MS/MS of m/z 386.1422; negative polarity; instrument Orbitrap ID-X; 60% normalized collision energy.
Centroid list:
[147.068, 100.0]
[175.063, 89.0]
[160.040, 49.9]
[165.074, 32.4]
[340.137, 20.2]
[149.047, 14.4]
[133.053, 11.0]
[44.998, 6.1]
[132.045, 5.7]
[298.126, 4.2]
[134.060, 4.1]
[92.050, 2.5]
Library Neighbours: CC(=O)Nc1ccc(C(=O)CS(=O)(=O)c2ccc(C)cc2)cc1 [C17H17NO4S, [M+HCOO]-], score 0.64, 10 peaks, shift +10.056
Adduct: [M+HCOO]-
Formula: C20H23NO2S
Smiles: CC(=O)Nc1ccc(C(=O)CSc2ccc(C(C)(C)C)cc2)cc1
